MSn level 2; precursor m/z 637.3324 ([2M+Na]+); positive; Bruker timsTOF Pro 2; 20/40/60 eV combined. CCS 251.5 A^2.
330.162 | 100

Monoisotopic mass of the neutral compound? 307.1718
Which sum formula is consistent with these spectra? C16H25N3OS
Major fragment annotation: 330.162 C16H25N3NaOS+
